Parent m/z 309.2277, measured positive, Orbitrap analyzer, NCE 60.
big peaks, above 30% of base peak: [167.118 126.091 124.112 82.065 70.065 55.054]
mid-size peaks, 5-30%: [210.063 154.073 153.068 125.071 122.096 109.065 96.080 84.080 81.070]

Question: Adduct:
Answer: [M+H]+
Question: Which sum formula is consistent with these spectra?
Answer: C16H28N4O2
Question: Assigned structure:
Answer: NC(=O)CC1CCN(C(=O)NC2CCN(C3CC3)CC2)CC1
